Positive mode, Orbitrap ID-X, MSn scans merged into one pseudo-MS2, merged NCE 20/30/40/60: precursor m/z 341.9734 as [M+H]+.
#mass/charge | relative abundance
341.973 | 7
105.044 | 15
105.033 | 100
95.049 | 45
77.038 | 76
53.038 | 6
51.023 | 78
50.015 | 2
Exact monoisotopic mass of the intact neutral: 340.9661
Identify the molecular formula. C11H8IN3O2
Structure, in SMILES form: c1cccc(C(=O)Nc2[nH]c(=O)ncc2I)c1
